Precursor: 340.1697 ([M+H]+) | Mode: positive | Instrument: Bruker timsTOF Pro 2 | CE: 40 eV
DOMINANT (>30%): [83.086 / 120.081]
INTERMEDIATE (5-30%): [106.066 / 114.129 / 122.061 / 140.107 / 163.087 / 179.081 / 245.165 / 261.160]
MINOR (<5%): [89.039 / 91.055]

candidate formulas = C11H20F3N7O2 (-1.9 ppm), C16H25N3O3S (+2.2 ppm), C13H24ClF2N5O (-3.9 ppm), C9H19F6N7 (+5.3 ppm), C16H25F4NS (-5.8 ppm); 42 CHNOPSFCl formulas within 10 ppm
formula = C16H25N3O3S
fragments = 120.081 C8H10N+, 114.129 C7H16N+, 83.086 C6H11+
diagnostic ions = 91.055 = benzyl/tropylium
rdbe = 6
smiles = CNS(=O)(=O)c1ccc(CNC(=O)N(C)CC2CCCC2)cc1
